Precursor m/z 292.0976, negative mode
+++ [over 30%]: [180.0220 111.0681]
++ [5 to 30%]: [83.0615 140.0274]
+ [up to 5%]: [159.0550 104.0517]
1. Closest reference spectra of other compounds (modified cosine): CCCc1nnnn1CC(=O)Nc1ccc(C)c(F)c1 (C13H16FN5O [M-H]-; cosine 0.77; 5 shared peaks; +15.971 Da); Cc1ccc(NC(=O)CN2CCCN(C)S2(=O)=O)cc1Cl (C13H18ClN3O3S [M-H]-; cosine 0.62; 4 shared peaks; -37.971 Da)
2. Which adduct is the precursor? [M-H]-
3. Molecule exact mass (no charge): 293.1043
4. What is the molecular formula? C13H16ClN5O
5. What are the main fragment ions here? 180.0220 C9H7ClNO-, 140.0274 C7H7ClN-, 111.0681 C4H7N4-
6. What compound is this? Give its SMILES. O=C(Cn1nnnc1C(C)C)Nc1ccc(C)cc1Cl
7. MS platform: Bruker timsTOF Pro 2
8. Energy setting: 40 eV
9. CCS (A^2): 168.6
